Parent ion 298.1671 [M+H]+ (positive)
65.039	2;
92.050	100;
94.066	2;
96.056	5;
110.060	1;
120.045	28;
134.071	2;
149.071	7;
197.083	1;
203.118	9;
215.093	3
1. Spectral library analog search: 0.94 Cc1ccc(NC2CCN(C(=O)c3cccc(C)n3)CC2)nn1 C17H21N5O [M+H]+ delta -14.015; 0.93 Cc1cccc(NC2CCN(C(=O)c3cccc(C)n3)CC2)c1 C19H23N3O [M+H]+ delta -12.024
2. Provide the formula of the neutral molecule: C16H19N5O
3. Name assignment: N-[1-(6-methylpyridine-2-carbonyl)piperidin-4-yl]pyridazin-3-amine
4. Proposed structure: Cc1cccc(C(=O)N2CCC(Nc3cccnn3)CC2)n1
5. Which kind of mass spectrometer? Bruker timsTOF Pro 2
6. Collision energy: 40 eV
7. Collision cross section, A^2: 163.4
